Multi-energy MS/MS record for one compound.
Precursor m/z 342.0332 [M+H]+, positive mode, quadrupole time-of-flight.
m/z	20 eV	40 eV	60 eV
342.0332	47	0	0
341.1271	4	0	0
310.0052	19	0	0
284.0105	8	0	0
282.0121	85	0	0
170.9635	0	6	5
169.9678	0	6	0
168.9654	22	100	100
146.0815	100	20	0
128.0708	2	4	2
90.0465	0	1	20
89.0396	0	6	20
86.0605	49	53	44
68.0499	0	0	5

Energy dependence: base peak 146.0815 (C6H12NO3+) at low CE -> 168.9654 (C7H6Br+) at high CE.
- List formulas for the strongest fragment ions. 310.0052 C13H13BrNO3+, 282.0121 C12H13BrNO2+, 168.9654 C7H6Br+, 146.0815 C6H12NO3+, 90.0465 C7H6+, 89.0396 C7H5+, 86.0605 C4H8NO+
- what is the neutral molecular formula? C14H16BrNO4
- Annotation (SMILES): COC(=O)C1CC(O)CN1C(=O)Cc1cccc(Br)c1
